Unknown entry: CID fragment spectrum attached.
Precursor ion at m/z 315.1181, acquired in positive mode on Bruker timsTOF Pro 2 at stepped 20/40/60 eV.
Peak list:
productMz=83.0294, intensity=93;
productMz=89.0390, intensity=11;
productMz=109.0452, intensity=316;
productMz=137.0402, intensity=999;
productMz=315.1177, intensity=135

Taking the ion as [M+H]+, the neutral mass is 315.1181 - 1.0073 = 314.1108 Da.
Formula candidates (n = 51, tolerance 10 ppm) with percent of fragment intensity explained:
C22H15FO +0.4 ppm, 100%
C14H19FN2O3S +2.5 ppm, 100%
C19H16F2O2 -3.2 ppm, 100%
C14H19FN2O3S or C22H15FO? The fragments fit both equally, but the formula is C14H19FN2O3S (+2.5 ppm, RDBE 6).
Can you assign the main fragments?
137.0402 C8H6FO+, loss of C6H14N2O2S
109.0452 C7H6F+, loss of C7H14N2O3S; fluorobenzyl
The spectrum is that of (2S)-4-(2-fluoro-5-methylbenzoyl)-1-methanesulfonyl-2-methylpiperazine, C14H19FN2O3S, SMILES Cc1ccc(F)c(C(=O)N2CCN(S(C)(=O)=O)C(C)C2)c1.
